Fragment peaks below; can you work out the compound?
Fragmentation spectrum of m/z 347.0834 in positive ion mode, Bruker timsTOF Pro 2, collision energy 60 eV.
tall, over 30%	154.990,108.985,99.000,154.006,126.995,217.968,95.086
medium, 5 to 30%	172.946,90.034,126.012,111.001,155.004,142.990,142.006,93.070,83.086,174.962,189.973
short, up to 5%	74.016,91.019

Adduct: [M+H]+
Neutral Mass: 346.0754
Precursor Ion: C14H20ClN2O4S+
Fragments: 217.968 C7H5ClNO3S+, 154.006 C7H5ClNO+, 95.086 C7H11+
Formula: C14H19ClN2O4S
Rdbe: 6
Smiles: O1CCC(NC(=O)c2ccc(S(N)(=O)=O)c(Cl)c2)CC1(C)C
Name: 3-chloro-N-(2,2-dimethyloxan-4-yl)-4-sulfamoylbenzamide
